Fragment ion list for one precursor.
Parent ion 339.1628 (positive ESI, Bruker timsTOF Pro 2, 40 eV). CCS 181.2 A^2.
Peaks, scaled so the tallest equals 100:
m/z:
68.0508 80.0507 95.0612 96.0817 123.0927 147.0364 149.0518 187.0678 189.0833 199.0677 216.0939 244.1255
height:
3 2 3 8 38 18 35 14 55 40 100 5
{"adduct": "[M+H]+", "fragments": "244.1255 C14H15FN3+, 216.0939 C12H11FN3+, 199.0677 C12H8FN2+, 189.0833 C11H10FN2+, 187.0678 C11H8FN2+, 149.0518 C8H6FN2+, 147.0364 C8H4FN2+, 96.0817 C6H10N+", "formula": "C19H19FN4O", "name": "1-(4-cyano-2-fluorophenyl)-N-ethyl-N-(pyridin-4-yl)pyrrolidine-3-carboxamide", "smiles": "CCN(C(=O)C1CCN(c2ccc(C#N)cc2F)C1)c1ccncc1"}
